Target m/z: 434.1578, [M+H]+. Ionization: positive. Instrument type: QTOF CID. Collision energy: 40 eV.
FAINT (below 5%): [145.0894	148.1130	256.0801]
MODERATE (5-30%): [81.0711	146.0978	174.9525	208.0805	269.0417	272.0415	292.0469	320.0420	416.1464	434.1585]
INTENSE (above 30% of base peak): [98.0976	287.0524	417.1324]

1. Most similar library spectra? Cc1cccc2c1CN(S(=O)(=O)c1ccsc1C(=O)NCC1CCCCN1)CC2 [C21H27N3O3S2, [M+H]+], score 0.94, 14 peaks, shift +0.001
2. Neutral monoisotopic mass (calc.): 433.1494
3. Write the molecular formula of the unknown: C21H27N3O3S2
4. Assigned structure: Cc1ccc2c(c1)CN(S(=O)(=O)c1ccsc1C(=O)NCC1CCCCN1)CC2
